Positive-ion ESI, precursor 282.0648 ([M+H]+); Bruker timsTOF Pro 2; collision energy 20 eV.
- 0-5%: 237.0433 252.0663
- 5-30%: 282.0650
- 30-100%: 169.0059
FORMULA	C12H12ClN3O3
SMILES	CCc1nonc1NC(=O)c1ccc(OC)c(Cl)c1
NAME	3-chloro-N-(4-ethyl-1,2,5-oxadiazol-3-yl)-4-methoxybenzamide
